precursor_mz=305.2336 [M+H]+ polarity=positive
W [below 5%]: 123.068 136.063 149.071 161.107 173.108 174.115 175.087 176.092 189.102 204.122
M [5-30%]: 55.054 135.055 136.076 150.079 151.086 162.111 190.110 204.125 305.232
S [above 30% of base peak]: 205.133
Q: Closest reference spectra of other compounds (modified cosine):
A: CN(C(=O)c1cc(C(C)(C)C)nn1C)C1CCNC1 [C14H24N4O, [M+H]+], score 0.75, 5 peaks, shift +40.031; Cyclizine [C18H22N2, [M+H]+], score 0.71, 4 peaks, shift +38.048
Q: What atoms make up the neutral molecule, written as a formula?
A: C17H28N4O
Q: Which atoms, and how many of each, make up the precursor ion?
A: C17H29N4O+
Q: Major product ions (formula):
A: 205.133 C12H17N2O+; 204.125 C12H16N2O+; 190.110 C11H14N2O+; 151.086 C8H11N2O+; 150.079 C8H10N2O+; 136.076 C8H10NO+; 135.055 C7H7N2O+; 55.054 C4H7+
Q: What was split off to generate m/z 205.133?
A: C5H12N2
Q: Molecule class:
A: Piperidines / Phenylpiperidines
Q: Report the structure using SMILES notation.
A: COc1cc(N2CCC(N3CCN(C)CC3)CC2)ccc1N
Q: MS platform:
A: Orbitrap ID-X
Q: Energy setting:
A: merged NCE 20/30/60
